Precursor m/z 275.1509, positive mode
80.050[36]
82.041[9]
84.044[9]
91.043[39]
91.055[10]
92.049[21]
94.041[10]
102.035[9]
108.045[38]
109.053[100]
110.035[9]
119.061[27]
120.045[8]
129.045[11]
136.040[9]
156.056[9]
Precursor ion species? [M+H]+. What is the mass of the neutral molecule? 274.1430. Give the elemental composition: C14H18N4O2. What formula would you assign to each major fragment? 119.061 C7H7N2+, 108.045 C6H6NO+, 92.049 C6H6N+, 91.043 C6H5N+, 80.050 C5H6N+. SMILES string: Cc1cc(C(=O)Nc2cnn(C(C)(C)C)c2)cc(O)n1. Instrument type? Bruker timsTOF Pro 2. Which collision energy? 60 eV. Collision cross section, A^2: 176.4.
